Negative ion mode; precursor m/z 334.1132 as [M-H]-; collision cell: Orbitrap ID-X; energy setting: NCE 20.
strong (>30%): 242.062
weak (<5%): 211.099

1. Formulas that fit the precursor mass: C18H17N5S (0.0 ppm), C12H16F3N5O3 (-0.1 ppm), C13H20F2N3O3P (-1.7 ppm), C15H23F2NOS2 (+4.7 ppm); 28 CHNOPSFCl formulas within 5 ppm
2. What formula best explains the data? C18H17N5S
3. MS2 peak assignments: 242.062 C12H10N4S-
4. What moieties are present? thioether; benzene ring; pyridine; indole
5. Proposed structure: CCn1c(SCc2cccnc2)nnc1-c1c[nH]c2ccccc12
